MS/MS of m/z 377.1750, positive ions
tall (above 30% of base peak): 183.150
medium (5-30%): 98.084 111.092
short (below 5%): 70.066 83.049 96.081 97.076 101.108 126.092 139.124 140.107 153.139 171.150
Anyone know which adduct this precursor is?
[M+H]+
Which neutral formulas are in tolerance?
C14H22F2N6O4 (+1.8 ppm), C19H25ClN4O2 (+3.0 ppm), C9H20F4N10O2 (-7.9 ppm); 92 CHNOPSFCl formulas within 10 ppm
MolecularFormula:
C19H25ClN4O2
Write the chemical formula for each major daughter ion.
183.150 C10H19N2O+, 111.092 C6H11N2+, 98.084 C5H10N2+
Please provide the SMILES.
C1CN(C2CCOCC2)CCN1CCc1nc(-c2cccc(Cl)c2)no1
Instrument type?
Bruker timsTOF Pro 2
Which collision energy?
40 eV
Collision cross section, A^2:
189.4
